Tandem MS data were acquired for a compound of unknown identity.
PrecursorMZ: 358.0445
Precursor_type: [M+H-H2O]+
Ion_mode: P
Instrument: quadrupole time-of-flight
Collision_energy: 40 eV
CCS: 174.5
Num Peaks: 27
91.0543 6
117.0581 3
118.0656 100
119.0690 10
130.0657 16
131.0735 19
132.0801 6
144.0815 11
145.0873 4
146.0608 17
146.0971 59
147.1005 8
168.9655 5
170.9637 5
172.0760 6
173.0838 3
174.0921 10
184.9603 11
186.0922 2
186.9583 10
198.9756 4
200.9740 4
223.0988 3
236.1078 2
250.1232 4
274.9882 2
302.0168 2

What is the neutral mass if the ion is [M+H-H2O]+? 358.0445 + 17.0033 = 375.0478 Da.
Elemental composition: C18H18BrNO3, +2.1 ppm, RDBE 10.
Sub-formulas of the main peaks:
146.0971 C10H12N+, loss of C8H5BrO2
146.0608 C9H8NO+, loss of C9H9BrO
131.0735 C9H9N+, loss of C9H8BrO2
130.0657 C9H8N+, loss of C9H9BrO2
118.0656 C8H8N+, loss of C10H9BrO2
Fragment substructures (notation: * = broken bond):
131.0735 *N1CCCc2ccccc21
130.0657 *N1CCCc2ccccc21
Spectrum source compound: O=C(COc1ccc(Br)cc1CO)N1CCCc2ccccc21, C18H18BrNO3.
